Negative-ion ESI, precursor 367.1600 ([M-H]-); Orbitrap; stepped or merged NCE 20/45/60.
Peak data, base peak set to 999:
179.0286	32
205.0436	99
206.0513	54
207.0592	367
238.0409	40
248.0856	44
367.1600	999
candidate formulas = C21H30Cl2O (-0.3 ppm), C20H24N4OS (+0.5 ppm), C11H24F4N4O5 (-2.7 ppm), C11H24N6O8 (+4.7 ppm); 37 CHNOPSFCl formulas within 5 ppm
formula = C20H24N4OS
fragments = 248.0856 C12H14N3OS-, 207.0592 C10H11N2OS-, 206.0513 C10H10N2OS-, 205.0436 C10H9N2OS-, 179.0286 C8H7N2OS-
rdbe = 11
smiles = Cc1sc2nc(C(C)N3CC(N)C(c4ccccc4)C3)[nH]c(=O)c2c1C
